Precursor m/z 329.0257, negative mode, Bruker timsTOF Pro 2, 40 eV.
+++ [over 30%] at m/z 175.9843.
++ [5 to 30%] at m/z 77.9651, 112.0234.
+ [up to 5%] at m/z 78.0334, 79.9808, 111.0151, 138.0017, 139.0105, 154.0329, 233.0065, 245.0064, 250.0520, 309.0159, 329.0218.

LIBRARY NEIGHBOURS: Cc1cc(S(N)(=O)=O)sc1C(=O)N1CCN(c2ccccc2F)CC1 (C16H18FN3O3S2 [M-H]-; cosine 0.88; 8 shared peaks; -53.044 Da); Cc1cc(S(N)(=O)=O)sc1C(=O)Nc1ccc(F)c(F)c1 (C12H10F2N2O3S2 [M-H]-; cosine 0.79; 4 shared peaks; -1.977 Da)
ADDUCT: [M-H]-
CANDIDATE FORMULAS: C11HF3N10 (-2.4 ppm), C10H13F3N2O3S2 (+3.1 ppm), C11H16ClFO6S (-3.1 ppm), C12H9ClF6N2 (-8.7 ppm); 113 CHNOPSFCl formulas within 10 ppm
FORMULA: C10H13F3N2O3S2
SMILES: Cc1cc(S(N)(=O)=O)sc1C(=O)N(C)CCC(F)(F)F
